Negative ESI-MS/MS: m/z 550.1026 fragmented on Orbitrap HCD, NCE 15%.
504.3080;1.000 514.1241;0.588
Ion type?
[M+Cl]-
Chemical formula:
C25H23F2N3O5S
